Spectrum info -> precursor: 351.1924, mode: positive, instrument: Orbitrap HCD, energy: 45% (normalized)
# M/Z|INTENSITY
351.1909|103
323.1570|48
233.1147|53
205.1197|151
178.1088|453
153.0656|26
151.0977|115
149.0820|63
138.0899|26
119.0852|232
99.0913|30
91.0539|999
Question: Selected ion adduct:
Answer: [M+H]+
Question: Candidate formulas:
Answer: C19H22N6O (-1.1 ppm), C17H32FO2PS (+1.9 ppm), C16H31FN2OS2 (-3.0 ppm), C16H28F2N2O2S (+3.3 ppm); 20 CHNOPSFCl formulas within 5 ppm
Question: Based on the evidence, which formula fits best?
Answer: C19H22N6O
Question: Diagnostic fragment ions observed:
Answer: 91.0539 = benzyl/tropylium
Question: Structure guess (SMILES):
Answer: CCC(C(=O)Nc1cnn(-c2ncc(N(C)C)cn2)c1)c1ccccc1
